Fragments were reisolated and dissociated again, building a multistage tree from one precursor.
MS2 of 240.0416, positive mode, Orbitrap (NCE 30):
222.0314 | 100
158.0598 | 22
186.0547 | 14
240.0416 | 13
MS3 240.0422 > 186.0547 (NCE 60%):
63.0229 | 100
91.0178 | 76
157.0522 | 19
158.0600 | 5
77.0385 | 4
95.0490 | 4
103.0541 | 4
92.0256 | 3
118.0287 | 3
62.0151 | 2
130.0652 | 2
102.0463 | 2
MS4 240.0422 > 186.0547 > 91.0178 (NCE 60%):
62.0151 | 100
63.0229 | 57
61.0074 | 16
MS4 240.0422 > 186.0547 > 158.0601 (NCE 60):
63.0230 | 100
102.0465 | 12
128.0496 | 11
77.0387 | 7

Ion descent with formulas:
C11H11ClNO3+ -(ClH3O)-> C11H8NO2+ -(C5H5NO)-> C6H3O+
C11H11ClNO3+ -(ClH3O)-> C11H8NO2+ -(CO)-> C10H8NO+
adduct	[M+H]+
formula	C11H10ClNO3
smiles	O=C(O)c1ccc(Cl)c(N2CCCC2=O)c1
name	4-chloro-3-(2-oxopyrrolidin-1-yl)benzoic Acid
